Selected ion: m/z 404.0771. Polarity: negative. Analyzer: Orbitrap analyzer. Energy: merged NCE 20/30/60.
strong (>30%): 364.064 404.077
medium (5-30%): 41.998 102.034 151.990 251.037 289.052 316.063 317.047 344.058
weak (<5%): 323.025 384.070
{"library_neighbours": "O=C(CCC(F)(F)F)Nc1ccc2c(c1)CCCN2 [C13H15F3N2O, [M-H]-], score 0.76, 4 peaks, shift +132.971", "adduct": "[M-H]-", "neutral_mass": "405.0856", "formula": "C20H15ClF3N3O", "diagnostic_ions": "41.998 = cyanate", "rdbe": "13", "smiles": "N#Cc1ccc(C2(C3CC3)c3cc(Cl)ccc3NC(=O)N2CC(F)(F)F)cc1"}
